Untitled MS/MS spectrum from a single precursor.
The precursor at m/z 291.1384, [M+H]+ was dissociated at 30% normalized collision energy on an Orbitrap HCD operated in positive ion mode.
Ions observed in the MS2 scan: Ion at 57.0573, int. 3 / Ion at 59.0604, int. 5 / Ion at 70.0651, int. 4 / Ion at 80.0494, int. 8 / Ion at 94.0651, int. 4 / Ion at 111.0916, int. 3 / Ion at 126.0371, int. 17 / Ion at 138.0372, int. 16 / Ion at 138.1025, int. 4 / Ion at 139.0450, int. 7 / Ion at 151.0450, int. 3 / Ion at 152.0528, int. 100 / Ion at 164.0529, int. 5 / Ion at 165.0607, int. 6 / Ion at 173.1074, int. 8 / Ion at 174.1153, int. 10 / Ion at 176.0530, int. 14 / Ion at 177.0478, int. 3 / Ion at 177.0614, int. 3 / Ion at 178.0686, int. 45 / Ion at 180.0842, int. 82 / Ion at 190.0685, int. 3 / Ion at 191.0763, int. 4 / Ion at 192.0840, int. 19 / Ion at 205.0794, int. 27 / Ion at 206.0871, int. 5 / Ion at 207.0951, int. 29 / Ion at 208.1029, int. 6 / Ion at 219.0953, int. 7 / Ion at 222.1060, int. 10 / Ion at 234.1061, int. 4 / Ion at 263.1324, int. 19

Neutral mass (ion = [M+H]+): 291.1384 - 1.0073 = 290.1311 Da.
Formula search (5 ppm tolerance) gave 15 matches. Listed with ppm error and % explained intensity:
C13H18N6S -0.8 ppm, 99%
C12H22N2O4S +3.8 ppm, 55%
C10H19FN6OS -4.8 ppm, 93%
Formula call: C13H18N6S | -0.8 ppm | RDBE 8
Going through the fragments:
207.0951 C11H15N2S+, loss of C2H4N4
205.0794 C11H13N2S+, loss of C2H6N4
192.0840 C11H14NS+, loss of C2H5N5
180.0842 C10H14NS+, loss of C3H5N5
178.0686 C10H12NS+, loss of C3H7N5
152.0528 C8H10NS+, loss of C5H9N5
126.0371 C6H8NS+, loss of C7H11N5
Explained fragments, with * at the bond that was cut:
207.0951 *N1CCCC(c2nc3c(s2)CCC3)C1
205.0794 *N1CCCC(c2nc3c(s2)CCC3)C1
192.0840 *CCCC(C*)c1nc2c(s1)CCC2
126.0371 *c1nc2c(s1)CCC2
Output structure Cn1nnnc1N1CCCC(c2nc3c(s2)CCC3)C1, formula C13H18N6S.
